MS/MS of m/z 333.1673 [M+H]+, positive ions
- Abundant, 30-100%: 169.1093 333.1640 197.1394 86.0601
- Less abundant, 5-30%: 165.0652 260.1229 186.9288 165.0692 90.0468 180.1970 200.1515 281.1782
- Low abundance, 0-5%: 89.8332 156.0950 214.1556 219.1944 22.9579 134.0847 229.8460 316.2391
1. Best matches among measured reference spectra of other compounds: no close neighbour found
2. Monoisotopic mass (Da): 332.1597
3. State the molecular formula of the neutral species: C15H20N6O3
4. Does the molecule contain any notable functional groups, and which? urea; pyridine; morpholine
5. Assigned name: N-(2-ethoxypyridin-3-yl)-2-(4-methyl-4H-1,2,4-triazol-3-yl)morpholine-4-carboxamide
6. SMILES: CCOc1ncccc1NC(=O)N1CCOC(c2nncn2C)C1
7. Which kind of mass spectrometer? Bruker timsTOF Pro 2
8. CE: 20 eV
9. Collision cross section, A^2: 250.4
